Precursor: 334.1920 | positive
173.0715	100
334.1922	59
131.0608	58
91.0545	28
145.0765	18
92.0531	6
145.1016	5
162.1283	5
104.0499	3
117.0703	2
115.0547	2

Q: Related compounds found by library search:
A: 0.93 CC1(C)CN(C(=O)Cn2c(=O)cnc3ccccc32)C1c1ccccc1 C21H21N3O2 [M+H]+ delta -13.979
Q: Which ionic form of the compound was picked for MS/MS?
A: [M+H]+
Q: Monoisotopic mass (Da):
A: 333.1841
Q: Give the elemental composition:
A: C21H23N3O
Q: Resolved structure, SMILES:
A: O=C(CCc1nc2ccccc2[nH]1)NCC1(c2ccccc2)CCC1
Q: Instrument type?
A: Bruker timsTOF Pro 2
Q: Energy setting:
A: stepped 20/40/60 eV
Q: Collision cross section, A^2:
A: 184.7
